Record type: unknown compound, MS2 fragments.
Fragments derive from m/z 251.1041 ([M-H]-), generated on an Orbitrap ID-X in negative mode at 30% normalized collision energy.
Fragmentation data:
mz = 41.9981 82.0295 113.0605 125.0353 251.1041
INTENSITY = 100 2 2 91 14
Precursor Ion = C12H15N2O4-
Fragments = 125.0353 C5H5N2O2-; 41.9981 CNO-
Formula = C12H16N2O4
Rdbe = 6
Groups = carboxylic acid, amide
Smiles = Cc1ncoc1C(=O)NCC(CC1CC1)C(=O)O
